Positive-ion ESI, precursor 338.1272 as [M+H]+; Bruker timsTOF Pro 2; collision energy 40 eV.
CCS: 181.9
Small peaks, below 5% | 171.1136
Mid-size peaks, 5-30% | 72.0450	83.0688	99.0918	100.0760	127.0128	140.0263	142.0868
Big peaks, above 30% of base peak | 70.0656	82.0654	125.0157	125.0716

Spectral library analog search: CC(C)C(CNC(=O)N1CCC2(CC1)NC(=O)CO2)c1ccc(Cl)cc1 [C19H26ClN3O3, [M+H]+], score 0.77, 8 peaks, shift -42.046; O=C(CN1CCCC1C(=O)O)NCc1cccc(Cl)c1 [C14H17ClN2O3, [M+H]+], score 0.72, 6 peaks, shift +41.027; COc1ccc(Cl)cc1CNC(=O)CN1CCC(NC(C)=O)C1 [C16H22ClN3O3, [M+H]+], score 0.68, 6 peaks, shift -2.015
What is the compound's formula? C16H20ClN3O3
Marker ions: 125.0157 = chlorobenzyl
Which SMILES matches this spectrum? CC1OC2(CCN(C(=O)NCc3ccccc3Cl)CC2)NC1=O
